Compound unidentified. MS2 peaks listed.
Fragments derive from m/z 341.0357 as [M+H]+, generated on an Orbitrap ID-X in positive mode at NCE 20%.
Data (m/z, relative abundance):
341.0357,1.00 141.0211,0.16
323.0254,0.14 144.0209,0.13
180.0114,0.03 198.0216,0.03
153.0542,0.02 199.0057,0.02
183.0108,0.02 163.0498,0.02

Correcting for [M+H]+, the parent compound comes out at 341.0357 - 1.0073 = 340.0284 Da.
Of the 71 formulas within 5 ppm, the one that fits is C14H13ClN2O4S (-0.1 ppm, RDBE 9).
Key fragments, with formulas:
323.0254 C14H12ClN2O3S+, loss of water (H2O)
180.0114 C8H6NO2S+, loss of C6H8ClNO2
141.0211 C6H6ClN2+, loss of C8H8O4S
Substructures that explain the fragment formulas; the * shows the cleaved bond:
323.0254 *C(=O)c1ccc(S(=O)(=O)NCc2cc(Cl)ccn2)cc1C
180.0114 *CNS(=O)(=O)c1ccc(*)c(C)c1
141.0211 *NCc1cc(Cl)ccn1
So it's Cc1cc(S(=O)(=O)NCc2cc(Cl)ccn2)ccc1C(=O)O, which fits C14H13ClN2O4S.
